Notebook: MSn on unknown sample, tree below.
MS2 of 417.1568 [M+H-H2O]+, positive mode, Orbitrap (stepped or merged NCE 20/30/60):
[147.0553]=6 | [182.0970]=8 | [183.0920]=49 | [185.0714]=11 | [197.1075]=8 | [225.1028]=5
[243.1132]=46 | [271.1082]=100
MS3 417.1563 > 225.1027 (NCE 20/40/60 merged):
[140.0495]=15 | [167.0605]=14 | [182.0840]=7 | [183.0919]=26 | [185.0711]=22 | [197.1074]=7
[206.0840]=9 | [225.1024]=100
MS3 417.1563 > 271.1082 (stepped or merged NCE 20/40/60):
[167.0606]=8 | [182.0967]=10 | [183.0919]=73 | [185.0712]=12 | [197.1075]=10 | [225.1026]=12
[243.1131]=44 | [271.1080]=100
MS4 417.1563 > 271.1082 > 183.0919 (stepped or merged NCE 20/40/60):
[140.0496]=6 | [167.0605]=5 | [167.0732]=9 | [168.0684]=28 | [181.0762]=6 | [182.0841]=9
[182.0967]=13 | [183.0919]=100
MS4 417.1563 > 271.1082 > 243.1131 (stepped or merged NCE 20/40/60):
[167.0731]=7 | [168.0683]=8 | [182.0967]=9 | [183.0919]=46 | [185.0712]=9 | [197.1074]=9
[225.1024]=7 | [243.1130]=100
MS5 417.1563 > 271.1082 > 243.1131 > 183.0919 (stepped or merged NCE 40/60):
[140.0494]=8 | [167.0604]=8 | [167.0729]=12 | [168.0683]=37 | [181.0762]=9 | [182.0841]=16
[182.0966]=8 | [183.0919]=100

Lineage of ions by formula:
C23H21N4O4+ -(C9H8N2O3)-> C14H13N2O+
C23H21N4O4+ -(C8H6N2O)-> C15H15N2O3+ -(C3H4O3)-> C12H11N2+
C23H21N4O4+ -(C8H6N2O)-> C15H15N2O3+ -(CO)-> C14H15N2O2+ -(C2H4O2)-> C12H11N2+
Anyone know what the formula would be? C23H22N4O5. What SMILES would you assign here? C1(O)(CC(C(=O)O)n2cnc3ccccc3c2=O)c2ccccc2N2C(=O)C(C)(C)NC21. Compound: Tryptoquivaline Q.
